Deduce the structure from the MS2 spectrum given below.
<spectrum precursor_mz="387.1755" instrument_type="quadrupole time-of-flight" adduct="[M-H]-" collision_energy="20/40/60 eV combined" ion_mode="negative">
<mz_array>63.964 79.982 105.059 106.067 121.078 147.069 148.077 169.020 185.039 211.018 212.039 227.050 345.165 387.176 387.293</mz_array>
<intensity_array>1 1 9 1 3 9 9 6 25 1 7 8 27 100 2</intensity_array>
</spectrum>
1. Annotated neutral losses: C2H2O (ketene) to 345.165
2. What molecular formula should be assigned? C21H28N2O3S
3. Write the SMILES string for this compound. CC(=O)Nc1cc(S(=O)(=O)NCC(Cc2ccccc2)C(C)C)ccc1C
